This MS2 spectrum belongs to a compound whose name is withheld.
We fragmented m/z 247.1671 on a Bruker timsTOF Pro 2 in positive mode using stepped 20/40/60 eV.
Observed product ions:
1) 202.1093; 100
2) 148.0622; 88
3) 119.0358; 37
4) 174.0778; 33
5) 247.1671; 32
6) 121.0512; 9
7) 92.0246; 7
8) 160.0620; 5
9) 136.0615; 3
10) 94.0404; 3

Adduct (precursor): [M+H]+. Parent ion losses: C2H7N (dimethylamine or ethylamine) to 202.1093. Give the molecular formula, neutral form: C12H18N6. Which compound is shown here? N-ethyl-1-(1H-purin-6-yl)piperidin-4-amine. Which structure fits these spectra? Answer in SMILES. CCNC1CCN(c2[nH]cnc3ncnc2-3)CC1.
